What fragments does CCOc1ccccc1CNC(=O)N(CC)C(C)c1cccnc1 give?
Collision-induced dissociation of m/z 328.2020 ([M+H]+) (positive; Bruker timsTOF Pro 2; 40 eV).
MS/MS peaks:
# m/z	rel_int [%]
77.0389	3.3
79.0545	4.6
80.0502	11.7
91.0546	38.5
93.0577	13.2
106.0657	100.0
107.0497	7.7
107.0859	13.3
108.0812	91.0
115.0547	3.2
117.0701	4.6
122.0840	5.5
134.0975	3.4
135.0811	44.8
149.1079	3.7
151.1235	6.2
CCS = 173.3
